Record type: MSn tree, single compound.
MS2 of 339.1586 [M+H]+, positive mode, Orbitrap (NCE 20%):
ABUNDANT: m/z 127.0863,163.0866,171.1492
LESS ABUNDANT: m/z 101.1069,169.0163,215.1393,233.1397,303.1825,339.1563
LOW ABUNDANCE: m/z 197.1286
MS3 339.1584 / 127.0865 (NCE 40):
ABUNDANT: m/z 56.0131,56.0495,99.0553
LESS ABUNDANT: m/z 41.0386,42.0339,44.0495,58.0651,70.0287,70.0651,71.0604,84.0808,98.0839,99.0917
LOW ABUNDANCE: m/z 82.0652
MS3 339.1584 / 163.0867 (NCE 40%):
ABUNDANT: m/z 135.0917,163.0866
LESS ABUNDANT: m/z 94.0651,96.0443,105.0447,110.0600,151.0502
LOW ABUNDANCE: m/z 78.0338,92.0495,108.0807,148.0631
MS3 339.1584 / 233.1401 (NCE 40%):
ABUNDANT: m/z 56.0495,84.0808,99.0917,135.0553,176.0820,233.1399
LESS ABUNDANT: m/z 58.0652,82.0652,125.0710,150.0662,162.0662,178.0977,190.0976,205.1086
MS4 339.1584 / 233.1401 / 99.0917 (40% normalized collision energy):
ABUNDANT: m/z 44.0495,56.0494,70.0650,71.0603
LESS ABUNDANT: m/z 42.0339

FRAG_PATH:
C16H24ClN4O2+, minus C10H13ClN2O gives C6H11N2O+
C16H24ClN4O2+, minus C7H13ClN2O gives C9H11N2O+
C16H24ClN4O2+, minus C4H7ClO gives C12H17N4O+, minus C7H6N2O gives C5H11N2+
1. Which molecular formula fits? C16H23ClN4O2
2. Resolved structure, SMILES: c1(Cl)cncc(NC(=O)N2CCCN(C(=O)C(C)C)CC2)c1C
